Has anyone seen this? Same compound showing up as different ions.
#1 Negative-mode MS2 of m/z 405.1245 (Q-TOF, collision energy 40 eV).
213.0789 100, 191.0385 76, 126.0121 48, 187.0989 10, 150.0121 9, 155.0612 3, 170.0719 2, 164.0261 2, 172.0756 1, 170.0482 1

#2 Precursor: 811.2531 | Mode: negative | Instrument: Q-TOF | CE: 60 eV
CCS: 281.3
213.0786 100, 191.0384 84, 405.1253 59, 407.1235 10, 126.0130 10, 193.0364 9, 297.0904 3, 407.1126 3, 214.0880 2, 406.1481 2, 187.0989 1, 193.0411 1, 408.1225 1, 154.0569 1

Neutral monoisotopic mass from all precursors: 406.1318 from 405.1245 as [M-H]-; 406.1302 from 811.2531 as [2M-H]-.
Formula	C21H19ClN6O
Fragments	from the [2M-H]- precursor, 213.0786 C11H9N4O-; 191.0384 C10H8ClN2-
Smiles	Cc1nc(-c2ccc(C)c(NC(=O)c3cnn(-c4cccc(Cl)c4)c3C)c2)n[nH]1
